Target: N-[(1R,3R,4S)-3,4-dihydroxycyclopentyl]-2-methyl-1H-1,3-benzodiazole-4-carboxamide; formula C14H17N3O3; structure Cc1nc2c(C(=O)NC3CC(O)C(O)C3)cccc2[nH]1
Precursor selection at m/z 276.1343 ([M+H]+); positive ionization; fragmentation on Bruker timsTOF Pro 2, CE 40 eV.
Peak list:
104.0500[4]  131.0613[41][C8H7N2+]  149.0722[2]  158.0724[18][C9H8N3+]  159.0574[100][C9H7N2O+]
